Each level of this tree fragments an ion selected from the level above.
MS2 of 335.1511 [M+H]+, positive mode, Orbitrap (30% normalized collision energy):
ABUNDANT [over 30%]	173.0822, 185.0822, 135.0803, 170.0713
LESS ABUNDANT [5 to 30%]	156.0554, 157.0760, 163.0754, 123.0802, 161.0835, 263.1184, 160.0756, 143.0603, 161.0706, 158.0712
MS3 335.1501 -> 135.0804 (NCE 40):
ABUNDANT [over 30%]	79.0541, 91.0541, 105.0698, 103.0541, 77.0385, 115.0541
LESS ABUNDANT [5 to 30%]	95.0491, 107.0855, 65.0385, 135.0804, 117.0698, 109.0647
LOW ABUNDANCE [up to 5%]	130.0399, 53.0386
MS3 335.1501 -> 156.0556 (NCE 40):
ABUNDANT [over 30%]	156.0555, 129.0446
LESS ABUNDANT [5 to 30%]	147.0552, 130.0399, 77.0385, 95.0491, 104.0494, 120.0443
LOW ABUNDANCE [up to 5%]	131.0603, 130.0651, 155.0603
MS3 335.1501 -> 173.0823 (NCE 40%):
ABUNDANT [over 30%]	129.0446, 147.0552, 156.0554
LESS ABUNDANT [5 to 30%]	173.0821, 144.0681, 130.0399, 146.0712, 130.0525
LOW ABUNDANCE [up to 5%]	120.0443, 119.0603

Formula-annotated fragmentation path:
C19H19N4O2+ -(C10H8N4O)-> C9H11O+
C19H19N4O2+ -(C10H13NO2)-> C9H6N3+
C19H19N4O2+ -(C10H10O2)-> C9H9N4+
What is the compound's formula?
C19H18N4O2
Which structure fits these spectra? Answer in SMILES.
Cc1cc(C)cc(OCC(=O)NN=Cc2cnc3ccccc3n2)c1
What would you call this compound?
2-(3,5-dimethylphenoxy)-N'-(2-quinoxalinylmethylene)acetohydrazide
